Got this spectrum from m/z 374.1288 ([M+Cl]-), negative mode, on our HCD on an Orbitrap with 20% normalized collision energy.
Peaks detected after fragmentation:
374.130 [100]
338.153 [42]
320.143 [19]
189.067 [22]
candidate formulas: C12H27ClN5O2P (+0.9 ppm), C12H21N9OS (+1.2 ppm), C10H23FN7O3P (+2.9 ppm), C19H21N3O3 (+3.3 ppm), C14H27FNO5P (-5.0 ppm); 22 CHNOPSFCl formulas within 5 ppm
formula: C19H21N3O3
smiles: O=C(NCCNC(=O)c1ccccc1)NC1c2ccccc2CC1O
